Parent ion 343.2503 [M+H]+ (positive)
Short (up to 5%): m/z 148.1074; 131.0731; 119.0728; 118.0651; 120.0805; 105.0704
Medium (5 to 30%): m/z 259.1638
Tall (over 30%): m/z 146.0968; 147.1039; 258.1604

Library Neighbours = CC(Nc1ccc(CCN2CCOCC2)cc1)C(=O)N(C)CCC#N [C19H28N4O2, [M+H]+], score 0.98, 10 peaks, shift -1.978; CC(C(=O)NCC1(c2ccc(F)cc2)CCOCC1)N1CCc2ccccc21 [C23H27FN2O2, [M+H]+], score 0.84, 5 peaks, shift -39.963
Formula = C20H30N4O
Fragments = 258.1604 C15H20N3O+; 146.0968 C10H12N+
Neutral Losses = C5H11N (piperidine) to 258.1604
Smiles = CC(Nc1ccc(CCN2CCCCC2)cc1)C(=O)N(C)CCC#N
Instrument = Bruker timsTOF Pro 2
Collision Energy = 40 eV
Ccs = 181.2
